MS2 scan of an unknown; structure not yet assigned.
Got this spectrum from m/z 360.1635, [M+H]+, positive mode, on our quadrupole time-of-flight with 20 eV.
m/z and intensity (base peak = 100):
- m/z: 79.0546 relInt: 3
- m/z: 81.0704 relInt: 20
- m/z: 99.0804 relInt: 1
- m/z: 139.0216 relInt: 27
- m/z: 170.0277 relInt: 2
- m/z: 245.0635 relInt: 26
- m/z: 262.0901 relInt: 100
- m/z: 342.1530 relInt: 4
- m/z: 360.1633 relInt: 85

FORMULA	C20H25NO3S
NAME	2,2-dimethyl-3-({[4-(4-methylbenzenesulfonyl)phenyl]methyl}amino)cyclobutan-1-ol
SMILES	Cc1ccc(S(=O)(=O)c2ccc(CNC3CC(O)C3(C)C)cc2)cc1
